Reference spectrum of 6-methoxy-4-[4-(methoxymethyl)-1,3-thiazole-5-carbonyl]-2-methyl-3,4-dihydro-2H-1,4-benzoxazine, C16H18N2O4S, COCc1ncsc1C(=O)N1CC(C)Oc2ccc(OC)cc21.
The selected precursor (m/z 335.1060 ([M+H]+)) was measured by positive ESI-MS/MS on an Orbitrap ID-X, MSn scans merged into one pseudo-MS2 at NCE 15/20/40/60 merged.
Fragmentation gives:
• 335.106|41
• 303.080|1000
• 275.085|126
• 271.054|50
• 260.061|44
• 259.054|80
• 248.074|35
• 246.022|72
• 243.059|33
• 218.027|92
• 188.016|67
• 177.078|80
• 162.055|51
• 156.011|292
• 126.001|339
• 111.985|32
• 98.006|91
• 70.995|151
• 58.995|39
• 44.979|70
